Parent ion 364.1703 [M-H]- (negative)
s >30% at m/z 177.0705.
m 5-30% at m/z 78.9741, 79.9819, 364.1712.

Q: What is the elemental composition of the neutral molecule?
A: C18H27N3O3S
Q: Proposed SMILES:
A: NS(=O)(=O)CC1CCN(C(=O)NCC2CCCc3ccccc32)CC1
Q: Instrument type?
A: Bruker timsTOF Pro 2
Q: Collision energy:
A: 20/40/60 eV combined
Q: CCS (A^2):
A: 191.3
